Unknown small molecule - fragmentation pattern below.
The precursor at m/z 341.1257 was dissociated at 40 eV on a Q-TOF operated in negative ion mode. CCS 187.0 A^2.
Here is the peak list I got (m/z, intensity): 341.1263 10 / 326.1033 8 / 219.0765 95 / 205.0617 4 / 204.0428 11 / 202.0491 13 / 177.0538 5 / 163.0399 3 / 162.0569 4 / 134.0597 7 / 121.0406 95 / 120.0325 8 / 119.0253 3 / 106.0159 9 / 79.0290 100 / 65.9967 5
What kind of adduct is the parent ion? [M-H]-
Which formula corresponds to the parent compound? C17H18N4O4
SMILES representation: COc1cccc(CNC(=O)Cn2c(=O)c(C#N)c(C)n(C)c2=O)c1
Identified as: 2-(5-cyano-3,4-dimethyl-2,6-dioxo-1,2,3,6-tetrahydropyrimidin-1-yl)-N-[(3-methoxyphenyl)methyl]acetamide
